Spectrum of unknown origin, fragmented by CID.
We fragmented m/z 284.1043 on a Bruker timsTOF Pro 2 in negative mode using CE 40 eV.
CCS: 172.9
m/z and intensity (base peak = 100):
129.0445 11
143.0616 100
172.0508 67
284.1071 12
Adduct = [M-H]-
Formula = C15H15N3O3
Name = 2-[1-(1,8-naphthyridine-2-amido)cyclobutyl]acetic acid
Smiles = C1CC(CC(=O)O)(NC(=O)c2ccc3cccnc3n2)C1
